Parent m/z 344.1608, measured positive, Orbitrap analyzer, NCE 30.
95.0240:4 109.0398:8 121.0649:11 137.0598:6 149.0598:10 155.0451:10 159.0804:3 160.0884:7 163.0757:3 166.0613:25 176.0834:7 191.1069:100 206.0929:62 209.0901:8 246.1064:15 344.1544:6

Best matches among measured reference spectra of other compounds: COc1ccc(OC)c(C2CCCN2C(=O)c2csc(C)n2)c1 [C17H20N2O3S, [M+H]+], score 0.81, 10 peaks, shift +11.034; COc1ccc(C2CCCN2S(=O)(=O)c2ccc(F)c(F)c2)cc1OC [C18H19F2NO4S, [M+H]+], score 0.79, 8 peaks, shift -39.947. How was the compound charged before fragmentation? [M+H]+. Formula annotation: C18H21N3O4. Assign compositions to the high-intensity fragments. 206.0929 C10H12N3O2+; 191.1069 C12H15O2+; 166.0613 C7H8N3O2+; 149.0598 C9H9O2+; 121.0649 C8H9O+. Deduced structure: COc1ccc(OC)c(C2CCCN2C(=O)c2ccnc(OC)n2)c1.
